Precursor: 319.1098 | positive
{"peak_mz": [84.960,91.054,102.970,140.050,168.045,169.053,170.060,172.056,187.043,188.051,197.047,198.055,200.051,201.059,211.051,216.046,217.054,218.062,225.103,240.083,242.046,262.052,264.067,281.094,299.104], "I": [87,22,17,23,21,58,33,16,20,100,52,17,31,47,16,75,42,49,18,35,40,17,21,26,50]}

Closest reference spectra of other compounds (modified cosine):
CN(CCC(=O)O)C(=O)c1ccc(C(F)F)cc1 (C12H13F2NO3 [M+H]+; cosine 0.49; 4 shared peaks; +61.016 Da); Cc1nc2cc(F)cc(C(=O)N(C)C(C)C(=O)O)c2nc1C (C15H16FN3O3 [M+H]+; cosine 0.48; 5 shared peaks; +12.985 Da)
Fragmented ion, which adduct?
[M+H]+
Which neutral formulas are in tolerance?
C11H19ClN6OS (-1.4 ppm), C15H20ClFO4 (-2.8 ppm), C16H15FN2O4 (+2.9 ppm), C14H20F2N2S2 (-3.4 ppm), C8H19FN4O6S (+5.0 ppm); 34 CHNOPSFCl formulas within 5 ppm
Neutral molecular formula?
C16H15FN2O4
Annotated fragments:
216.046 C12H7FNO2+; 197.047 C12H7NO2+; 188.051 C11H7FNO+
Identify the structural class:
Organoheterocyclic compounds > Quinolines and derivatives > Quinoline carboxylic acids
Candidate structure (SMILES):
CC1COc2c(C3(N)CC3)c(F)cc3c(=O)c(C(=O)O)cn1c23
Common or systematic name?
Pazufloxacin
Instrument:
Orbitrap ID-X
Collision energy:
NCE 60
